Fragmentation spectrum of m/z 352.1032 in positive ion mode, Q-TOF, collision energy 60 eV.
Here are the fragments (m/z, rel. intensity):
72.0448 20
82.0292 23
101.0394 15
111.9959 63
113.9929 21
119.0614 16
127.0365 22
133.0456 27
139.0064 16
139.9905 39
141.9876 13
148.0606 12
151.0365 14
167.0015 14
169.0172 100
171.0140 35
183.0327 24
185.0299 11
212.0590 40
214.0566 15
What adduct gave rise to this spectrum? [M+H]+. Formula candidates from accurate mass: C16H17NO8 (+1.4 ppm), C9H23ClFN5O2S2 (-1.8 ppm), C17H16ClF2N3O (+2.6 ppm); 91 CHNOPSFCl formulas within 10 ppm. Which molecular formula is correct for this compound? C17H16ClF2N3O. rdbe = 10. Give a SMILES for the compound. CN(C)C(=O)c1cnc(N2CCc3c(F)ccc(F)c3C2)c(Cl)c1.
